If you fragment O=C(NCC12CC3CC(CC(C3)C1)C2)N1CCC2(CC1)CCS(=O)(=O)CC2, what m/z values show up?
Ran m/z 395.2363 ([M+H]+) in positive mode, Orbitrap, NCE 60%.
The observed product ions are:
Short: 67.054 [C5H7+]. Medium: 79.054 [C6H7+] 81.069 [C6H9+] 107.085 [C8H11+] 149.132 [C11H17+] 150.091 [C9H12NO+] 164.107 [C10H14NO+] 165.114 [C10H15NO+] 230.085 [C10H16NO3S+]. Tall: 93.069 [C7H9+] 121.101 [C9H13+] 204.105 [C9H18NO2S+].
